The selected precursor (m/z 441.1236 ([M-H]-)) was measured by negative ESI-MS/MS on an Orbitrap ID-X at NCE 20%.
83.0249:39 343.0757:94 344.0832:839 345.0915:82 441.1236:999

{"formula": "C21H22N4O5S", "fragments": "345.0915 C17H17N2O4S-; 344.0832 C17H16N2O4S-; 343.0757 C17H15N2O4S-; 83.0249 C3H3N2O-", "smiles": "Cc1nc(COc2ccc(C(=O)Nc3ccc(S(=O)(=O)N(C)C4CC4)cc3)cc2)no1"}
